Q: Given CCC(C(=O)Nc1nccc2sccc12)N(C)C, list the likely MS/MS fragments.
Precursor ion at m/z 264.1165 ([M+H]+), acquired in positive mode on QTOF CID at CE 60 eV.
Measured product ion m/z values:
70.066 44 C4H8N+
71.074 392 C4H9N+
84.082 76 C5H10N+
86.097 999 C5H12N+
134.006 75 C7H4NS+
